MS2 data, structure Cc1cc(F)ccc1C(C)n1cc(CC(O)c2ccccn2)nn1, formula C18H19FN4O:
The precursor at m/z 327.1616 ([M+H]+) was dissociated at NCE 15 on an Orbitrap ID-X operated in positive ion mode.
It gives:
intense [above 30% of base peak]: 191.0927 [C9H11N4O+]. moderate [5-30%]: 327.1627 [C18H20FN4O+]; 163.0866; 146.0598; 137.0759 [C9H10F+]. faint [below 5%]: 145.0761; 118.0649; 108.0441 [C6H6NO+].
